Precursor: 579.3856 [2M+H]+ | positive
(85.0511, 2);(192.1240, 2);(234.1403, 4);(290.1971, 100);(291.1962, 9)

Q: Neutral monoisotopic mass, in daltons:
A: 289.1903
Q: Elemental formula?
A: C15H23N5O
Q: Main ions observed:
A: 290.1971 C15H24N5O+
Q: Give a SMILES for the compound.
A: CC(C)(C)c1nnc2ccc(NCC3CCC(O)C3)nn12
Q: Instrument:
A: Bruker timsTOF Pro 2
Q: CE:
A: 60 eV
Q: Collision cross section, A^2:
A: 271.9
